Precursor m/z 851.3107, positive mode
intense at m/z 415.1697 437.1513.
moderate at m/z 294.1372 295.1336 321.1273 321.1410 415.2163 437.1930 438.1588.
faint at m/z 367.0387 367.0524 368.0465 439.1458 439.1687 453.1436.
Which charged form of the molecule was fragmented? [2M+Na]+. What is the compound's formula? C22H26N2O4S. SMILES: O=C(NC1CCN(S(=O)(=O)C2CC2)CC1)C(Oc1ccccc1)c1ccccc1. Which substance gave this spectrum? N-[1-(cyclopropanesulfonyl)piperidin-4-yl]-2-phenoxy-2-phenylacetamide. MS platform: Bruker timsTOF Pro 2. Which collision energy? 40 eV. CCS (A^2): 275.4.
